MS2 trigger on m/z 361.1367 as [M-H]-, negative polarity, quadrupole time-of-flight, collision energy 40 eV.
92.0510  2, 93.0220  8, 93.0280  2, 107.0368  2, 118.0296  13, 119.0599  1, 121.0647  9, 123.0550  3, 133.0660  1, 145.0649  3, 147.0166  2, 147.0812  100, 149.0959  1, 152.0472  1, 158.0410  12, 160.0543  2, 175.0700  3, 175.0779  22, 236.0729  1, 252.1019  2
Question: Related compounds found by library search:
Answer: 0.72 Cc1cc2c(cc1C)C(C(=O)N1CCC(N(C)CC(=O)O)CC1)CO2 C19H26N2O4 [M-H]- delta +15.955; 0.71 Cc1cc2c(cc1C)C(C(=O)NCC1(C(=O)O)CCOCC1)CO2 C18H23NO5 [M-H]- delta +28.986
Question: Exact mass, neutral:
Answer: 362.1442
Question: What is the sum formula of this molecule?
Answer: C19H20F2N2O3
Question: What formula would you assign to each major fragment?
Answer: 147.0812 C10H11O-, 123.0550 C6H7N2O-, 121.0647 C8H9O-, 118.0296 C7H4NO-, 93.0220 C5H3NO-
Question: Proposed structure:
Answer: Cc1cc2c(cc1C)OC(C(=O)NCc1ccnc(OCC(F)F)c1)C2
